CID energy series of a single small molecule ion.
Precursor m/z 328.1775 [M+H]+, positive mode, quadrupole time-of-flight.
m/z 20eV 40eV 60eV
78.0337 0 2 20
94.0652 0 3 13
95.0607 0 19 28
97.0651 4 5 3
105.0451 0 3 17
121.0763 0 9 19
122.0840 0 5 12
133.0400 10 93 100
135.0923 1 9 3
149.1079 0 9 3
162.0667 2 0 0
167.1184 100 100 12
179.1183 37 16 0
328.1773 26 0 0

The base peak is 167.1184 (C9H15N2O+) when the collision energy is low and 133.0400 (C7H5N2O+) when it is high.
{"fragments": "179.1183 C10H15N2O+, 167.1184 C9H15N2O+, 133.0400 C7H5N2O+, 122.0840 C7H10N2+, 121.0763 C7H9N2+, 105.0451 C6H5N2+, 95.0607 C5H7N2+, 94.0652 C6H8N+", "formula": "C17H21N5O2", "smiles": "Cn1nccc1C1OCCCC1CNC(=O)c1ccc(C#N)n1C"}
